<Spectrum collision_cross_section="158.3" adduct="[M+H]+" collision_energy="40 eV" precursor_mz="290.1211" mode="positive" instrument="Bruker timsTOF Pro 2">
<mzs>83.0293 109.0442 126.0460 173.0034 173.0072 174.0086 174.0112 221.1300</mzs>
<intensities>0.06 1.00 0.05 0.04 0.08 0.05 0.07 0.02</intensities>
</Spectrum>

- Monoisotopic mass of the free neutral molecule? 289.1148
- Which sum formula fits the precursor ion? C13H21FNO3S+
- Assigned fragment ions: 173.0072 C7H6FO2S+; 109.0442 C7H6F+
- Note: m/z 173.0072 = C7H6FO2S+
- The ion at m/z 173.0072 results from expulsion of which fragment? C6H15NO
- Characteristic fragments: 109.0442 = fluorobenzyl
- Write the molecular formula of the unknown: C13H20FNO3S
- Rings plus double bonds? 4
- What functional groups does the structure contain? alcohol, sulfonamide, benzene ring, aryl fluoride
- Assigned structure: Cc1cccc(S(=O)(=O)NC(CO)C(C)(C)C)c1F
